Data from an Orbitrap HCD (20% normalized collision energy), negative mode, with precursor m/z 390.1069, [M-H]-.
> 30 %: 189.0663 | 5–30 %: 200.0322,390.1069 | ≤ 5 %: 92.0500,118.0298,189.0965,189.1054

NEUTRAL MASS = 391.1144
CANDIDATE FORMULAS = C17H13N9O3 (+0.1 ppm), C12H24F2N3O5PS (-0.1 ppm), C19H16F3N3O3 (-0.5 ppm), C12H25NO11S (-1.7 ppm), C15H26N3O3PS2 (-2.9 ppm); 70 CHNOPSFCl formulas within 5 ppm
FORMULA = C19H16F3N3O3
PRECURSOR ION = C19H15F3N3O3-
FRAGMENTS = 189.0663 C10H9N2O2-
RDBE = 12
SMILES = O=C(NCC)c1ccc(NC(=O)c2cc3c(C(F)(F)F)cc(C)nc3o2)cc1
